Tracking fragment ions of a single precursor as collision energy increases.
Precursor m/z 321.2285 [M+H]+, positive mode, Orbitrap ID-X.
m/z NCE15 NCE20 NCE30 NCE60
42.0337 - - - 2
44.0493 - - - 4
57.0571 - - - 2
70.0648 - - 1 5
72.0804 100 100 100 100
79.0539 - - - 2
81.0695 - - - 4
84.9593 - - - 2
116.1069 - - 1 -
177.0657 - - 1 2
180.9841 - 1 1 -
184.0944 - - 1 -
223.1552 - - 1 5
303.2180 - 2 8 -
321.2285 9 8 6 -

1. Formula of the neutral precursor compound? C17H28N4O2
2. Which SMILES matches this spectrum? CN(C)CCOc1cc(CNC(=O)N2CCCC2(C)C)ccn1
